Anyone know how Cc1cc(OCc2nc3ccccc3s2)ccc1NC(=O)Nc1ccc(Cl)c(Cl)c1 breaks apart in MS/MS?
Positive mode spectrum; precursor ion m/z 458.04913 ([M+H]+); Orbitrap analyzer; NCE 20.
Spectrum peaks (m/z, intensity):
abundant [>30%]: 148.02145 [C8H6NS+]; 297.07047. less abundant [5-30%]: 119.08557; 135.08063; 149.02931 [C8H7NS+]; 161.98662 [C6H6Cl2N+]; 269.07553; 458.05136 [C22H18Cl2N3O2S+].
